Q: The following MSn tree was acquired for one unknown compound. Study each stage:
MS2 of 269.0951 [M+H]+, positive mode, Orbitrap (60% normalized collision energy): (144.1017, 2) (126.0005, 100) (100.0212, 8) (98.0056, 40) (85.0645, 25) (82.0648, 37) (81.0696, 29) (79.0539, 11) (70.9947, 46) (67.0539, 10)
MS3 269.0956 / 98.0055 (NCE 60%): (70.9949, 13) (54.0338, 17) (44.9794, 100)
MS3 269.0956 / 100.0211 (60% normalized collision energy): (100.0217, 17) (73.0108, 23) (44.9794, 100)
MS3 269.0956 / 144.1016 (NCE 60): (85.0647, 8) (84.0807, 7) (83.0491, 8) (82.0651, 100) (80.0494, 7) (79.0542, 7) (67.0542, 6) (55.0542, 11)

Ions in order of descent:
C12H17N2O3S+, minus C8H13NO3 gives C4H4NS+
C12H17N2O3S+, minus C8H11NO3 gives C4H6NS+
C12H17N2O3S+, minus C5H3NOS gives C7H14NO2+
- Formula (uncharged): C12H16N2O3S
- What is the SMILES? Cc1ncsc1C(=O)N1CCC(CC(=O)O)CC1
